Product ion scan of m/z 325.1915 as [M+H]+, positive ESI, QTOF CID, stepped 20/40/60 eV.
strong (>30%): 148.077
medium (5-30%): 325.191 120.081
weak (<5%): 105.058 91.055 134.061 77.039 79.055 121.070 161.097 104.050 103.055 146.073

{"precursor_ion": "C20H25N2O2+", "fragments": "148.077 C9H10NO+, 120.081 C8H10N+, 105.058 C7H7N+", "diagnostic_ions": "91.055 = benzyl/tropylium, 77.039 = phenyl", "formula": "C20H24N2O2", "rdbe": "10", "name": "4-[2-(4-methoxyphenyl)pyrrolidine-1-carbonyl]-N,N-dimethylaniline", "smiles": "COc1ccc(C2CCCN2C(=O)c2ccc(N(C)C)cc2)cc1"}
